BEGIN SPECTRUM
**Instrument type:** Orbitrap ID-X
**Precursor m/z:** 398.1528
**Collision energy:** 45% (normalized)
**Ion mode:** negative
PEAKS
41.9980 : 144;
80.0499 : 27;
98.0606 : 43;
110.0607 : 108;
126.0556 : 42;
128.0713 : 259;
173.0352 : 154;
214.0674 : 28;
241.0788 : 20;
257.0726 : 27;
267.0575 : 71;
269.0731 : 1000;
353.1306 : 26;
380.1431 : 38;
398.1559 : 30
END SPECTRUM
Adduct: [M-H]-
Formula: C21H22FN3O4
Smiles: NC(=O)C1(CNC(=O)c2cccc(NC(=O)c3ccc(F)cc3)c2)CCOCC1
